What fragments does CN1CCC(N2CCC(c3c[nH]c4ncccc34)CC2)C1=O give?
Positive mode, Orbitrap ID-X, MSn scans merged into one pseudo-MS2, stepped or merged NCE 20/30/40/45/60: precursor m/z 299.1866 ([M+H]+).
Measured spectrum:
44.049 (I=18)
56.049 (I=12)
58.065 (I=17)
80.049 (I=6)
84.081 (I=14)
94.065 (I=5)
98.060 (I=5)
99.092 (I=11)
110.096 (I=13)
119.060 (I=9)
127.087 (I=23)
143.060 (I=13)
145.076 (I=5)
155.060 (I=6)
156.068 (I=10)
171.092 (I=38)
179.118 (I=20)
181.134 (I=18)
228.150 (I=71)
299.187 (I=100)
